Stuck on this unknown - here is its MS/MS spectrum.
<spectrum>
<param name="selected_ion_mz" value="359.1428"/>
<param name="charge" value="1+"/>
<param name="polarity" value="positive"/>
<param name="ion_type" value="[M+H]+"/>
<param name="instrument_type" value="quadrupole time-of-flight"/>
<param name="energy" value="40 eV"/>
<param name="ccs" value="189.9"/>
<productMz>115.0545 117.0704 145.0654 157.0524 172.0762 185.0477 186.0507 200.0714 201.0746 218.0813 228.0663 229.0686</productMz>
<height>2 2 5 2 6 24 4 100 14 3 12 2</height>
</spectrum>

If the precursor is [M+H]+, then M = 359.1428 - 1.0073 = 358.1355 Da.
formula_candidates=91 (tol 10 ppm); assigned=C19H22N2O3S; error=+1.1 ppm; rdbe=10
Can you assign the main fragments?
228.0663 C13H10NO3+, loss of C6H13NS
200.0714 C12H10NO2+, loss of C7H13NOS
185.0477 C11H7NO2+, loss of C8H16NOS
172.0762 C11H10NO+, loss of C8H13NO2S
Substructure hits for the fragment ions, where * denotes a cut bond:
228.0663 *C(=O)c1ccc(Oc2cccc(OC)c2)cn1
200.0714 *c1ccc(Oc2cccc(OC)c2)cn1
185.0477 *Oc1cccc(Oc2ccc(*)nc2)c1
172.0762 *c1cccc(Oc2ccc(*)nc2)c1
The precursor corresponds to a C19H22N2O3S species with structure COc1cccc(Oc2ccc(C(=O)N3CCC(SC)CC3)nc2)c1.
